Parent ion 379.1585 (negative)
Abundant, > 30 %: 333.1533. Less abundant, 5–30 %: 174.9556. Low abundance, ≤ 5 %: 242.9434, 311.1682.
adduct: [M+HCOO]-
candidate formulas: C17H20F2N4O (-0.7 ppm), C14H27ClN4OS (+2.7 ppm), C19H24ClFN2 (-2.7 ppm), C10H17F3N10 (+4.0 ppm), C14H26F4O2S (+4.0 ppm); 20 CHNOPSFCl formulas within 5 ppm
formula: C17H20F2N4O
fragments: 333.1533 C17H19F2N4O-
groups: amide; tertiary amine; benzene ring; piperidine; pyrazole; aryl fluoride
smiles: CC(C(=O)Nc1ccc(F)c(F)c1)N1CCCC(n2cccn2)C1
instrument: Orbitrap ID-X
collision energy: 15% (normalized)
